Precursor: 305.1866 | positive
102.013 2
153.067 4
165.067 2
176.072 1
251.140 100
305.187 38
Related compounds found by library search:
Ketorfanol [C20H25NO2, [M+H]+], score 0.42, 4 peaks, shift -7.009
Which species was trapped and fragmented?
[M+H]+
What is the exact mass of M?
304.1787
Which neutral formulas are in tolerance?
C10H24N8OS (-0.2 ppm), C17H24N2O3 (+2.1 ppm), C11H25N6O2P (+5.5 ppm), C17H24F4 (-6.9 ppm); 15 CHNOPSFCl formulas within 10 ppm
Formula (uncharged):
C17H24N2O3
Q: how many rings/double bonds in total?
7
Which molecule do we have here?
2-cyclobutoxy-N-methyl-N-[(oxan-2-yl)methyl]pyridine-4-carboxamide
Can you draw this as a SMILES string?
C1CCC1Oc1cc(C(=O)N(C)CC2CCCCO2)ccn1
Instrument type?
Bruker timsTOF Pro 2
CE:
20 eV
Collision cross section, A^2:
175.8
